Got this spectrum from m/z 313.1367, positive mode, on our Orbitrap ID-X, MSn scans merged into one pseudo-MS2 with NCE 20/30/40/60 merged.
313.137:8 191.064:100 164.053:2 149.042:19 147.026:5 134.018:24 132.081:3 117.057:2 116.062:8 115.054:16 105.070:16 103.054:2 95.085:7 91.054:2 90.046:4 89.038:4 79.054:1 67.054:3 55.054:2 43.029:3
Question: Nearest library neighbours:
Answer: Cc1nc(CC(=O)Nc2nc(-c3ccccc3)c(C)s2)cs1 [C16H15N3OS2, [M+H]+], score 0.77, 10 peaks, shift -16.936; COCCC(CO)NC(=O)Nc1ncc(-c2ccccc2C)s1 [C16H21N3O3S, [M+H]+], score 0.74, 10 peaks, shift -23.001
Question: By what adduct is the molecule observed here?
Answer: [M+H]+
Question: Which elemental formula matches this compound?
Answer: C18H20N2OS
Question: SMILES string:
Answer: Cc1sc(NC(=O)C2CC3CCC2C3)nc1-c1ccccc1
